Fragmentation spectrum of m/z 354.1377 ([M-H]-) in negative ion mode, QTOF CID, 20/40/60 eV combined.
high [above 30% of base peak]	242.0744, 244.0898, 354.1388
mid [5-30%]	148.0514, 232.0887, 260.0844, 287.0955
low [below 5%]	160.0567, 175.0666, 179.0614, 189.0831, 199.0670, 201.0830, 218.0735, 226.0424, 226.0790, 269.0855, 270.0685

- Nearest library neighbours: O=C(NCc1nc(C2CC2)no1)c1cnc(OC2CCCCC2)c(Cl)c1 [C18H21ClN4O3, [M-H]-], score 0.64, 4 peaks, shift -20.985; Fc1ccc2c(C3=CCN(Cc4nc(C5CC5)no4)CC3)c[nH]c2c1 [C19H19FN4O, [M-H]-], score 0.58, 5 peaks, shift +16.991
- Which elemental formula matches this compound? C18H18FN5O2
- Label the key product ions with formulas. 244.0898 C13H11FN3O-; 232.0887 C12H11FN3O-; 148.0514 C7H6N3O-
- Which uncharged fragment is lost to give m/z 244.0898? C5H6N2O
- Suggested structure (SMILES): Cc1nn(-c2ccc(F)cc2)c(C)c1C(=O)NCc1nc(C2CC2)no1
- Identity: N-[(3-cyclopropyl-1,2,4-oxadiazol-5-yl)methyl]-1-(4-fluorophenyl)-3,5-dimethyl-1H-pyrazole-4-carboxamide
